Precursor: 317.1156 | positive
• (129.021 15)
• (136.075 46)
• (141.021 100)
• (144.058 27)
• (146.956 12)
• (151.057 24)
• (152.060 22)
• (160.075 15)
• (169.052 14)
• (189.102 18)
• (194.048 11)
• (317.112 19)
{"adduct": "[M+H]+", "candidate_formulas": "C15H17N4O2P (-1.9 ppm), C16H17ClN4O (-2.4 ppm), C9H13F5N6O (+3.9 ppm), C13H17FN2O6 (+4.0 ppm), C13H17F5O3 (-4.6 ppm); 32 CHNOPSFCl formulas within 5 ppm", "formula": "C16H17ClN4O", "smiles": "CC(C)(C)n1ncc2c(=O)n(Cc3ccccc3Cl)cnc21", "instrument": "Orbitrap ID-X", "collision_energy": "45% (normalized)"}
